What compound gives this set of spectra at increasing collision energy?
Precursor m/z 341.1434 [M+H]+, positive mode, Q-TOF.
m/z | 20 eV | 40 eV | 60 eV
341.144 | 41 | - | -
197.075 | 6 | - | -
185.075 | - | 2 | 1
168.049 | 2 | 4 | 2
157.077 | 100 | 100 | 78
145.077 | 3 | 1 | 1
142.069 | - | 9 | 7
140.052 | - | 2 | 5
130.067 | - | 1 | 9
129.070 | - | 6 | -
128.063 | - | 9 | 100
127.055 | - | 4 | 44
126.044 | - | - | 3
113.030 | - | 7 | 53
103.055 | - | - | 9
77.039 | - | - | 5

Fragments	157.077 C10H9N2+; 113.030 C5H7NS+
Formula	C18H20N4OS
Smiles	CCCc1nc(C)c(C(=O)NCc2ccc(-c3ccn[nH]3)cc2)s1
